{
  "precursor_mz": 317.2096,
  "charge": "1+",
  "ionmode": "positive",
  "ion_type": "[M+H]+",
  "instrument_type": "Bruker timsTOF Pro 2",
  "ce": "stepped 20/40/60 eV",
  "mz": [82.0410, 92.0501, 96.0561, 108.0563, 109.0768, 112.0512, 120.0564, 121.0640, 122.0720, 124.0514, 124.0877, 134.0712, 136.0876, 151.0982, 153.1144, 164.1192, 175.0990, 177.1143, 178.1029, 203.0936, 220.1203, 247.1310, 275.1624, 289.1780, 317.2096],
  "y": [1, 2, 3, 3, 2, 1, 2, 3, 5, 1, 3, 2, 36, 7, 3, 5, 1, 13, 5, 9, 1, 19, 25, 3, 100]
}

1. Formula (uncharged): C16H24N6O
2. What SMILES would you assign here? CCOc1cc(N2CCCC(c3nncn3C(C)C)C2)ncn1
3. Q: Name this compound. 4-ethoxy-6-{3-[4-(propan-2-yl)-4H-1,2,4-triazol-3-yl]piperidin-1-yl}pyrimidine
